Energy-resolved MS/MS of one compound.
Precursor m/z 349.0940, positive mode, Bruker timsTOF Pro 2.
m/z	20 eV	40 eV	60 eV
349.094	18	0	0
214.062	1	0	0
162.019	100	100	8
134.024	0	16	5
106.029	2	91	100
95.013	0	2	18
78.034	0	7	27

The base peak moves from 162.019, C8H4NO3+, at the lowest energy to 106.029, C6H4NO+, at the highest.
{"adduct": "[M+H]+", "fragments": "162.019 C8H4NO3+; 134.024 C7H4NO2+; 106.029 C6H4NO+; 78.034 C5H4N+", "formula": "C18H12N4O4", "smiles": "O=C(Nc1ccc(Oc2ncccn2)cc1)c1ncoc1-c1ccco1"}
